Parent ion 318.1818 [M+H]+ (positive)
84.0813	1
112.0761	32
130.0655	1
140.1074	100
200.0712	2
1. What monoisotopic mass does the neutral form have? 317.1739
2. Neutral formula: C17H23N3O3
3. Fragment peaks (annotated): 140.1074 C8H14NO+; 112.0761 C6H10NO+
4. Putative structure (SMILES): CNC(=O)c1cccc(NC(=O)C2(N3CCOCC3)CCC2)c1
5. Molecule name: N-methyl-3-[1-(morpholin-4-yl)cyclobutaneamido]benzamide
6. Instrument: Bruker timsTOF Pro 2
7. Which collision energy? 40 eV
8. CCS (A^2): 184.5
